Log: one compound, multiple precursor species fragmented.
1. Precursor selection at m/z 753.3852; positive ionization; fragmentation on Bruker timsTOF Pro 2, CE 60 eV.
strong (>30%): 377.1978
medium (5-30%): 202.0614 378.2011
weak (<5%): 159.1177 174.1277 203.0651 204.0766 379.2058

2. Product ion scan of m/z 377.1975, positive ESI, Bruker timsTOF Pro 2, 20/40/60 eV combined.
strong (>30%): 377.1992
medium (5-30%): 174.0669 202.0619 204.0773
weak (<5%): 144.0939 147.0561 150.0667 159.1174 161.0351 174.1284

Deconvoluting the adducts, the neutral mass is 376.1890 from 753.3852 as [2M+H]+; 376.1902 from 377.1975 as [M+H]+.
{"formula": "C22H24N4O2", "fragments": "from the [M+H]+ precursor, 204.0773 C10H10N3O2+; 202.0619 C10H8N3O2+; 174.0669 C9H8N3O+; 159.1174 C12H15+; 144.0939 C11H12+", "smiles": "Cc1ccc(C2CCN(C(=O)c3ccc(=O)n(-c4cnn(C)c4)c3)C2)c(C)c1"}
